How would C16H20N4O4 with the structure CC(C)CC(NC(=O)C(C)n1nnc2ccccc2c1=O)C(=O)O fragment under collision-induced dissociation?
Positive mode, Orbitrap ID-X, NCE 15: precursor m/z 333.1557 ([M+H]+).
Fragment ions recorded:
86.0963 49 C5H12N+
121.0284 49 C7H5O2+
146.0600 100
158.1175 86 C8H16NO2+
164.0706 61
231.1492 38
259.1439 18
305.1496 16
